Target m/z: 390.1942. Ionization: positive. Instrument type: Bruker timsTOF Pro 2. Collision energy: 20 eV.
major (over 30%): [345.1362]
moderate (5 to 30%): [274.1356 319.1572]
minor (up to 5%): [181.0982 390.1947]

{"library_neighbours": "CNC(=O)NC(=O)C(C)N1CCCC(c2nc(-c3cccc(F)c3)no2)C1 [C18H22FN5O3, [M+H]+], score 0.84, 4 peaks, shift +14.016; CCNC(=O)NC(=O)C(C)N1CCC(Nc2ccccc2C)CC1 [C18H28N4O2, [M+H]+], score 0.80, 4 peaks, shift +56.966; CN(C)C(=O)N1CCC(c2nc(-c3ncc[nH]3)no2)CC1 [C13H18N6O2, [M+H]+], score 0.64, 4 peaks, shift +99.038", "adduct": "[M+H]+", "formula": "C19H24FN5O3", "fragments": "345.1362 C17H18FN4O3+; 319.1572 C16H20FN4O2+; 274.1356 C15H17FN3O+", "smiles": "CCNC(=O)NC(=O)C(C)N1CCCC(c2nc(-c3ccc(F)cc3)no2)C1"}
